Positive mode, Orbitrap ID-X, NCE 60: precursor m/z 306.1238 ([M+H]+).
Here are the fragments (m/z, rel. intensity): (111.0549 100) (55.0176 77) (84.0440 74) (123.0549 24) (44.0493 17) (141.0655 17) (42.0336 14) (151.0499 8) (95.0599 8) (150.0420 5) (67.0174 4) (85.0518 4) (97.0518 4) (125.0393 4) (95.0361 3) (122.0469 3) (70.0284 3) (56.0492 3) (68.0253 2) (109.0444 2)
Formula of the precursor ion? C15H17FN3O3+. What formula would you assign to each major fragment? 111.0549 C5H7N2O+, 84.0440 C4H6NO+, 55.0176 C3H3O+. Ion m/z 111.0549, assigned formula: C5H7N2O+. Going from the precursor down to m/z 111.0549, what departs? C10H10FNO2. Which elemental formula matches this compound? C15H16FN3O3. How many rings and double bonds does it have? 9. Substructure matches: amide; benzene ring; pyrimidine; aryl fluoride. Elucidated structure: c1nc(C)cc(=O)n1CC(=O)NCCOc1ccc(F)cc1.
